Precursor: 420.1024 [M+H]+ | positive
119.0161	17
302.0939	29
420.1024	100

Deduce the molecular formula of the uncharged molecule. C19H18FN3O5S. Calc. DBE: 12. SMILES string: Cc1nn(C2CCS(=O)(=O)C2)c(C)c1NC(=O)c1cc(=O)c2ccc(F)cc2o1. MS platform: Orbitrap ID-X. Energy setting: NCE 20.
